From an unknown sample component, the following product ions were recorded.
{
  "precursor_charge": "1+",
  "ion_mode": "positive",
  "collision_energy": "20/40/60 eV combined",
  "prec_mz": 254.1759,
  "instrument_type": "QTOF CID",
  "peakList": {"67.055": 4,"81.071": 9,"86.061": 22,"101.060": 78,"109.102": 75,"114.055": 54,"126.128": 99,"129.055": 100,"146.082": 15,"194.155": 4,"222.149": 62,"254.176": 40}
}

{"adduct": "[M+H]+", "formula": "C14H23NO3", "smiles": "COC(=O)CCCC(=O)NC1CC12CCCCC2"}
